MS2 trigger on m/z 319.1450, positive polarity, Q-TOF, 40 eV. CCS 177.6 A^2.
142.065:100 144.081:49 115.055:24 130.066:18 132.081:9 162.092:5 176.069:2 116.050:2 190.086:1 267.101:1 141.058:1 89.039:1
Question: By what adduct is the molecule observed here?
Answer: [M+H]+
Question: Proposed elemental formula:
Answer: C20H18N2O2
Question: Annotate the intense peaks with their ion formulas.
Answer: 144.081 C10H10N+, 142.065 C10H8N+, 115.055 C9H7+
Question: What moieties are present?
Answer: carboxylic acid; tertiary amine; benzene ring; pyridine
Question: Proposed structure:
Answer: C(=O)(O)C1Cc2ccccc2CN1Cc1cncc2ccccc12
